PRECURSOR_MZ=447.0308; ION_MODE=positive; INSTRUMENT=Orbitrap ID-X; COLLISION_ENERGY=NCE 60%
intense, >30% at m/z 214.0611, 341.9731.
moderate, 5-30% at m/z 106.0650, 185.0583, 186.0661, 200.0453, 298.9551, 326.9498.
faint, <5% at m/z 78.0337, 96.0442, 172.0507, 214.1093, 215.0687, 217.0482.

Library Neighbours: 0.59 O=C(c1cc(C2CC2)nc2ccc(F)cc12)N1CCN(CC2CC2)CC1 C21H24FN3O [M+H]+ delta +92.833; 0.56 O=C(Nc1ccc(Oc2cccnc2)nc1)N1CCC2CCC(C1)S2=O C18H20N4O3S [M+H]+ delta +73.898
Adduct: [M+H]+
Neutral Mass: 446.0240
Formula: C18H15IN4O2
Smiles: COc1cc2c(cc1I)ncc1[nH]c(=O)n(C(C)c3ccccn3)c12
Name: (R)-7-iodo-8-methoxy-1-(1-(pyridin-2-yl)ethyl)-1H-imidazo[4,5-c]quinolin-2(3H)-one
